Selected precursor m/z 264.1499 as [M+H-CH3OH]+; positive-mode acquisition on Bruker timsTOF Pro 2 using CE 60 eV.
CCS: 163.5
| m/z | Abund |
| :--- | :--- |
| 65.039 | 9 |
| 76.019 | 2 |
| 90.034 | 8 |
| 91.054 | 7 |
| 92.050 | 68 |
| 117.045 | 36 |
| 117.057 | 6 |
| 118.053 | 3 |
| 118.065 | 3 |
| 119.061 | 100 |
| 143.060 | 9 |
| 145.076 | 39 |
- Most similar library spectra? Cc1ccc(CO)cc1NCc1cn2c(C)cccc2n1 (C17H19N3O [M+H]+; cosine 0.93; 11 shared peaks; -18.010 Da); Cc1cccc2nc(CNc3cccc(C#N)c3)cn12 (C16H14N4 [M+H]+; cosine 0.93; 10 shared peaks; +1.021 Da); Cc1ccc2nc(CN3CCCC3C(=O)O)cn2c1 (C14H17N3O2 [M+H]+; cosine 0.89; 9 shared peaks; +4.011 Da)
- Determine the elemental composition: C18H21N3O
- Is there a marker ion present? 91.054 = benzyl/tropylium
- What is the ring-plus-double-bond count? 10
- Translate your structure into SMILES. COC(C)c1cccc(NCc2cn3c(C)cccc3n2)c1
- Name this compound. 3-(1-methoxyethyl)-N-({5-methylimidazo[1,2-a]pyridin-2-yl}methyl)aniline
